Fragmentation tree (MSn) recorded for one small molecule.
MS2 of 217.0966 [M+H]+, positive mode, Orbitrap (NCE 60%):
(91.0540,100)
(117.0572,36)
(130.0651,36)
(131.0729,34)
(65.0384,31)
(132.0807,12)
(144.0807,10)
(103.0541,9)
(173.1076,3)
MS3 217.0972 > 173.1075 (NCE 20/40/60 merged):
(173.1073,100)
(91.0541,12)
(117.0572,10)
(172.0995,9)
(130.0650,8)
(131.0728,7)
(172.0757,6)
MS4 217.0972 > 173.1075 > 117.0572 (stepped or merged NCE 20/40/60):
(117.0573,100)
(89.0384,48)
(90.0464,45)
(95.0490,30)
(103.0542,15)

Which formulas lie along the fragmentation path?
C12H13N2O2+ -(CO2)-> C11H13N2+
FORMULA	C12H12N2O2
SMILES	Cc1ccccc1-n1ncc(C(=O)O)c1C
